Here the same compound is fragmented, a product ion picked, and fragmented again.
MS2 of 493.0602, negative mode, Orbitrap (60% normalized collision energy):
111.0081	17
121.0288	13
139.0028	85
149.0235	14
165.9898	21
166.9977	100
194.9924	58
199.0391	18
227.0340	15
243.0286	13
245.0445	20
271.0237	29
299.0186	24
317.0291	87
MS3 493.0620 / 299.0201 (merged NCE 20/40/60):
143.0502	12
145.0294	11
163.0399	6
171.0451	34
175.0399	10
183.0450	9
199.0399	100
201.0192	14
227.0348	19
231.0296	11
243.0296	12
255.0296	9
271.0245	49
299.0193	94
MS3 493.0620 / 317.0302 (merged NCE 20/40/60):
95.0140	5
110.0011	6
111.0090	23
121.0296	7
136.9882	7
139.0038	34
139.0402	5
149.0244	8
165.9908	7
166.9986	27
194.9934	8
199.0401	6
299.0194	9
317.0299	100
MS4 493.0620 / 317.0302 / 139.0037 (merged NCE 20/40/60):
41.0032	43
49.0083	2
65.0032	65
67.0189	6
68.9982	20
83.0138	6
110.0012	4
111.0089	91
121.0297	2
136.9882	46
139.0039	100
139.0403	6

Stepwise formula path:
C21H17O14-, minus C6H10O7 gives C15H7O7-
C21H17O14-, minus C6H8O6 gives C15H9O8-, minus C9H6O4 gives C6H3O4-
ADDUCT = [M-H]-
FORMULA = C21H18O14
CLASS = Flavonoids
SMILES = C1(O)C(C(=O)O)OC(Oc2c(O)cc(O)c3c(=O)c(O)c(-c4ccc(O)c(O)c4)oc23)C(O)C1O
NAME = Hibifolin
